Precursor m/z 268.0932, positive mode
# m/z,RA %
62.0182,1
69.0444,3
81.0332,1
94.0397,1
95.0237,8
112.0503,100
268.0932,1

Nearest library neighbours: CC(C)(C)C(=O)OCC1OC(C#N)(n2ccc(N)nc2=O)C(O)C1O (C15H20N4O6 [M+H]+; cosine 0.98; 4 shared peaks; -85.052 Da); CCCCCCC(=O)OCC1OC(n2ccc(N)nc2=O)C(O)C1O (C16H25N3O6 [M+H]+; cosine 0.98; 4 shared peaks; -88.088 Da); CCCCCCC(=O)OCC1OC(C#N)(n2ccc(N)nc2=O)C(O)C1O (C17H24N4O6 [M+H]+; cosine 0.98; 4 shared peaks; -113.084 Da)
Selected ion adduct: [M+H]+
What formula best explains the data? C11H13N3O5
Class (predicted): Nucleosides, nucleotides, and analogues / Pyrimidine nucleosides
Assigned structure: C#CC1(O)C(CO)OC(n2ccc(N)nc2=O)C1O
Substance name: ethynylcytidine
MS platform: Orbitrap ID-X
Which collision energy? NCE 15/20/60 merged
